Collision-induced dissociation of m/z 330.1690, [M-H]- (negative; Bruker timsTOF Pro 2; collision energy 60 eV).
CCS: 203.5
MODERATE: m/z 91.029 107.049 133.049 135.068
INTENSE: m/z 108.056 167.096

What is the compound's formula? C15H21N7O2
Propose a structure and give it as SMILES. COC1CN(C(=O)Nc2cncc(N(C)C)c2)CC1c1c[nH]nn1
